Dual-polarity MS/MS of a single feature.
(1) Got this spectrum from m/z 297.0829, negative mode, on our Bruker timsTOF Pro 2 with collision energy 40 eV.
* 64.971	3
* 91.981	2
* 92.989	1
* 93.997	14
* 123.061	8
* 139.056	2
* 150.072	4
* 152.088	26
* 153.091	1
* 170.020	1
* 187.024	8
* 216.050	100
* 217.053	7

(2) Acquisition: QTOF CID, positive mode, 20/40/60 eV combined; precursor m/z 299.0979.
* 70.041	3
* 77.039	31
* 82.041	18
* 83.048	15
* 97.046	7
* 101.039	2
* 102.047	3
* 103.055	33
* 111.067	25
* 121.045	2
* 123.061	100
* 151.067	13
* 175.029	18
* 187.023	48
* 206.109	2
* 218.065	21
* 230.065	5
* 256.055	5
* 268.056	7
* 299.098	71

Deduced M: 298.0902 from 297.0829 as [M-H]-; 298.0906 from 299.0979 as [M+H]+.
1. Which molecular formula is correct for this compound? C12H15FN4O2S
2. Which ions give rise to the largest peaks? from the [M-H]- precursor, 216.050 C9H11FNO2S-, 187.024 C8H8FO2S-, 123.061 C8H8F-, 93.997 CH4NO2S-, 64.971 HO2S-
3. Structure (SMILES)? Cc1cc(S(=O)(=O)N(C)Cc2nnc[nH]2)cc(C)c1F
4. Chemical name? 4-fluoro-N,3,5-trimethyl-N-[(4H-1,2,4-triazol-3-yl)methyl]benzene-1-sulfonamide
